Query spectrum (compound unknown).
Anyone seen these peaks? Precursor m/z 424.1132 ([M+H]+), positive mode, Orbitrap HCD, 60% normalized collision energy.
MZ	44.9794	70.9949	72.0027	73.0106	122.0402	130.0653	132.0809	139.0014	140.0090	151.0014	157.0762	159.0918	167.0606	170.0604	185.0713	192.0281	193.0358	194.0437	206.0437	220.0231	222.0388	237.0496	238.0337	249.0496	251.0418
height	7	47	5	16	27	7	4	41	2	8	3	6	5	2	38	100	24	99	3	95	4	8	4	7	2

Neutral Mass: 423.1053
Fragments: 220.0231 C11H7FNOS+, 194.0437 C10H9FNS+, 193.0358 C10H8FNS+, 192.0281 C10H7FNS+, 185.0713 C11H9N2O+
Diagnostic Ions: 159.0918 = tryptophan immonium; 130.0653 = indolylmethyl (quinolinium)
Formula: C22H18FN3O3S
Rdbe: 15
Groups: carboxylic acid, amide, benzene ring, indole, thiazole, aryl fluoride
Smiles: Cc1nc(-c2ccccc2F)sc1C(=O)NC(Cc1c[nH]c2ccccc12)C(=O)O
